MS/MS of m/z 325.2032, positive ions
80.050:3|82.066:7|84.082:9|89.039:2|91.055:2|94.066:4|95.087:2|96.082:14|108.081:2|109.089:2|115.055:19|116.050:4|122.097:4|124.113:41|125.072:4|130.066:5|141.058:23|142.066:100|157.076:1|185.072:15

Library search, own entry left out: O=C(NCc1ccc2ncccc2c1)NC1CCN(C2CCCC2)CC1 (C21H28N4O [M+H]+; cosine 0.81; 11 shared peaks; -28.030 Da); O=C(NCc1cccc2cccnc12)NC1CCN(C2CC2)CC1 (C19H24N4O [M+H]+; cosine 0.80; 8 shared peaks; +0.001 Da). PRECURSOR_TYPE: [M+H]+. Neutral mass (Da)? 324.1950. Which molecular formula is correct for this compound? C19H24N4O. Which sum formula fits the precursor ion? C19H25N4O+. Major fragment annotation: 142.066 C10H8N+, 141.058 C10H7N+, 124.113 C8H14N+. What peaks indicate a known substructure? 84.082 = tetrahydropyridinium (piperidine type). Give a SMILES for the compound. C=CCN1CCC(NC(=O)NCc2ccc3ncccc3c2)CC1. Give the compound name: 3-[1-(prop-2-en-1-yl)piperidin-4-yl]-1-[(quinolin-6-yl)methyl]urea. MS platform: Bruker timsTOF Pro 2. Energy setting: 60 eV. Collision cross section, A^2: 181.2.
